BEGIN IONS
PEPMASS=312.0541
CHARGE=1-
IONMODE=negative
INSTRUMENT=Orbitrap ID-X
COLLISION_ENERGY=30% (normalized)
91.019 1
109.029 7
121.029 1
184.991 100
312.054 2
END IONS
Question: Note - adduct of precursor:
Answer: [M-H]-
Question: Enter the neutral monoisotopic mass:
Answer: 313.0620
Question: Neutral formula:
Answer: C13H15NO6S
Question: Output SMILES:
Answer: CC1CCC(C(=O)O)N1S(=O)(=O)c1ccc2c(c1)OCO2
